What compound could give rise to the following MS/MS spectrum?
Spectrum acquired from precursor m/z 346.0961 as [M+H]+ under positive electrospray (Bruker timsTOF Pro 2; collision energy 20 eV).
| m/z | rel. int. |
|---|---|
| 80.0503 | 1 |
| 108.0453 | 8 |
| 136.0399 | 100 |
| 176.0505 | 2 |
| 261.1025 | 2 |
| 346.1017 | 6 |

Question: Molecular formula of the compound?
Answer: C17H16ClN3O3
Question: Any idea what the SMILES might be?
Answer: n1(CC(=O)NC2CCN(c3cccc(Cl)c3)C2=O)ccccc1=O
